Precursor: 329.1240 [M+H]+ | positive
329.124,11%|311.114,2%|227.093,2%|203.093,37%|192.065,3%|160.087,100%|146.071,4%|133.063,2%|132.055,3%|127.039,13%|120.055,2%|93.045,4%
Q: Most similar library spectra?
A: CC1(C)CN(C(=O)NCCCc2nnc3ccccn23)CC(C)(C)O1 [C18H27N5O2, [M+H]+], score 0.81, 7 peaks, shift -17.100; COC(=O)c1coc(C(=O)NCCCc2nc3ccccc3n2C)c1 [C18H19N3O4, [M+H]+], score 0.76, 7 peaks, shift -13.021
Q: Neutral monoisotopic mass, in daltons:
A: 328.1172
Q: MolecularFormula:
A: C16H16N4O4
Q: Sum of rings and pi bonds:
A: 11
Q: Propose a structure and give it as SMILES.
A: COc1coc(C(=O)NCCCc2nnc3ccccn23)cc1=O
Q: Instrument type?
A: Orbitrap ID-X
Q: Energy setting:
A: 45% (normalized)
